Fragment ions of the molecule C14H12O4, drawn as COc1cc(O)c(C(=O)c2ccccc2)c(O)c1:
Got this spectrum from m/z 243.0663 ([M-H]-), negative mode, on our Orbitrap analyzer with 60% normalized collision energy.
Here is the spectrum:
[65.003,69]
[89.003,27] [C6HO-]
[91.018,14] [C6H3O-]
[94.005,10] [C5H2O2-]
[97.029,36] [C5H5O2-]
[121.029,16] [C7H5O2-]
[145.029,26]
[149.995,17] [C7H2O4-]
[165.018,20] [C8H5O4-]
[199.039,10] [C12H7O3-]
[200.047,11] [C12H8O3-]
[227.034,100] [C13H7O4-]
